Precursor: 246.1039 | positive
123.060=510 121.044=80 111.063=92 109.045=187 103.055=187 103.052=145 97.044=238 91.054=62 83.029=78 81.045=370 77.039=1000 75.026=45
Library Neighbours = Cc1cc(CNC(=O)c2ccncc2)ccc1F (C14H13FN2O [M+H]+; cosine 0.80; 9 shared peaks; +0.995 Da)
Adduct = [M+H]+
Formula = C13H12FN3O
Smiles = Cc1cc(CNC(=O)c2cnccn2)ccc1F
Instrument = Bruker timsTOF Pro 2
Collision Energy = 60 eV
Ccs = 168.3
